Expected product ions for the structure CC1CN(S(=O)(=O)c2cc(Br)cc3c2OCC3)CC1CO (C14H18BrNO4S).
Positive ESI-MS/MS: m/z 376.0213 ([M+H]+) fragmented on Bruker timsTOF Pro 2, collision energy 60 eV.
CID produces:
S 30-100%: m/z 90.046 [C7H6+] 118.042 [C8H6O+] 89.038 [C7H5+] 168.965 [C7H6Br+]
M 5-30%: m/z 96.080 [C6H10N+] 196.962 79.053 [C6H7+] 68.048 [C4H6N+]
W 0-5%: m/z 63.024 [C5H3+]
